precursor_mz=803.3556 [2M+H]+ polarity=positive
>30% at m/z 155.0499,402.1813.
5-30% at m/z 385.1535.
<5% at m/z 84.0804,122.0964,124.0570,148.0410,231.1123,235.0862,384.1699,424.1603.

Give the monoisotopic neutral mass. 401.1739
Which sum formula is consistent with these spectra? C24H23N3O3
Fragment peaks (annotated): 402.1813 C24H24N3O3+; 385.1535 C24H21N2O3+; 384.1699 C24H22N3O2+; 155.0499 C11H7O+; 84.0804 C5H10N+
Motif-indicating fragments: 84.0804 = tetrahydropyridinium (piperidine type)
Number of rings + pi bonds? 15
Which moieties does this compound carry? amide; benzene ring; piperidine
Name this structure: N-[1-(4-carbamoylbenzoyl)piperidin-3-yl]naphthalene-2-carboxamide
Give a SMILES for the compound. NC(=O)c1ccc(C(=O)N2CCCC(NC(=O)c3ccc4ccccc4c3)C2)cc1
Instrument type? Bruker timsTOF Pro 2
Collision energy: stepped 20/40/60 eV
Collision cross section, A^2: 277.8
